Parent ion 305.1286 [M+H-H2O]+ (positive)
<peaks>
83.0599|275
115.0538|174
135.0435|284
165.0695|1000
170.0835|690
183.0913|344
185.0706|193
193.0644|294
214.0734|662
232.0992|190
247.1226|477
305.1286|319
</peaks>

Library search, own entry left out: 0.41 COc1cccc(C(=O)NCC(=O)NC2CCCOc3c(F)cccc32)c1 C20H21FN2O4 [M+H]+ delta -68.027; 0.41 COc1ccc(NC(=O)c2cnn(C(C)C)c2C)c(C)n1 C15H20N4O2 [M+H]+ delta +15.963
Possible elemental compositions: C11H20ClFN6O2 (-0.4 ppm), C19H18N2O3 (+0.5 ppm), C12H24ClN4O2P (-2.0 ppm), C14H19ClN6O (+3.1 ppm); 24 CHNOPSFCl formulas within 5 ppm
Provide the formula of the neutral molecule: C19H18N2O3
Key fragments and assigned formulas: 247.1226 C17H15N2+, 214.0734 C12H10N2O2+, 193.0644 C14H9O+, 183.0913 C12H11N2+, 170.0835 C11H10N2+, 165.0695 C13H9+, 135.0435 C8H7O2+, 83.0599 C4H7N2+
Functional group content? alcohol, benzene ring, imidazole
Molecular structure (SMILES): Cn1ccnc1CC(O)(c1ccccc1)c1ccc2c(c1)OCO2
Which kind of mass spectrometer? Orbitrap ID-X
Which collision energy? NCE 60
